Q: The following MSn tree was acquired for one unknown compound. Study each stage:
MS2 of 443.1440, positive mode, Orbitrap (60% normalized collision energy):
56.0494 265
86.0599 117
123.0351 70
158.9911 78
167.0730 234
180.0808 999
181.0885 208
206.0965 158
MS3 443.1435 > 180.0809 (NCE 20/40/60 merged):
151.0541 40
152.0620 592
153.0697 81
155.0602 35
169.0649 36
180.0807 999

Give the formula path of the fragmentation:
C23H24FN2O4S+ -(C10H14FNO4S)-> C13H10N+
Precursor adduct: [M+H]+
Composition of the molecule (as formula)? C23H23FN2O4S
Inferred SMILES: O=S(=O)(c1ccc(F)cc1)N(CCO)CC(O)Cn1c2ccccc2c2ccccc21
